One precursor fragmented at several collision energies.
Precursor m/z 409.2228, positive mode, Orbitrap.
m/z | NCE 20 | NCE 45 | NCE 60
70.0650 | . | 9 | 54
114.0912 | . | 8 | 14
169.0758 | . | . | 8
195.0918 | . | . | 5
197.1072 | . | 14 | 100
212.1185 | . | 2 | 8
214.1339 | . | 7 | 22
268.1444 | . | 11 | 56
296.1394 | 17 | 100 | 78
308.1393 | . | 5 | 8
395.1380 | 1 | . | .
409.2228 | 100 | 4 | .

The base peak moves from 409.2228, C23H29N4O3+, at the lowest energy to 197.1072, C13H13N2+, at the highest.
{"adduct": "[M+H]+", "fragments": "296.1394 C17H18N3O2+, 268.1444 C16H18N3O+, 214.1339 C13H16N3+, 197.1072 C13H13N2+, 114.0912 C6H12NO+, 70.0650 C4H8N+", "formula": "C23H28N4O3", "name": "4-[4-(1,8-naphthyridin-2-yl)piperidine-1-carbonyl]-1-(oxan-4-yl)pyrrolidin-2-one", "smiles": "O=C(C1CC(=O)N(C2CCOCC2)C1)N1CCC(c2ccc3cccnc3n2)CC1"}
